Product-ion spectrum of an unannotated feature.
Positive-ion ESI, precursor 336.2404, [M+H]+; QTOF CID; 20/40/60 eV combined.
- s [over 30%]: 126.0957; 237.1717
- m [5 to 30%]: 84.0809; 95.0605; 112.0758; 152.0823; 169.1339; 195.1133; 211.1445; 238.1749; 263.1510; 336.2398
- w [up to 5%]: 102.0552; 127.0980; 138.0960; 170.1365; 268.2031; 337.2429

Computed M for [M+H]+: 336.2404 - 1.0073 = 335.2331
Searched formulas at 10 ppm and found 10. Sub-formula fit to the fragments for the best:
C15H34N3O3P -2.0 ppm, 56%
C17H29N5O2 +3.0 ppm, 77%
C17H37NOS2 +4.4 ppm, 48%
C12H30ClN9 +5.5 ppm, 69%
Most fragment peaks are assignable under C17H29N5O2, so it is kept (+3.0 ppm, RDBE 6).
Subformula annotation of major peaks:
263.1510 C13H19N4O2+, loss of C4H11N
237.1717 C12H21N4O+, loss of C5H9NO
211.1445 C11H19N2O2+, loss of C6H11N3
195.1133 C10H15N2O2+, loss of C7H15N3
169.1339 C9H17N2O+, loss of C8H13N3O
152.0823 C7H10N3O+, loss of C10H20N2O
112.0758 C6H10NO+, loss of C11H20N4O
95.0605 C5H7N2+, loss of C12H23N3O2
84.0809 C5H10N+, loss of C12H20N4O2; tetrahydropyridinium (piperidine type)
Best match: CC(C)CNC(=O)N1CCCC(C(=O)N(C)CCn2cccn2)C1 [C17H29N5O2]
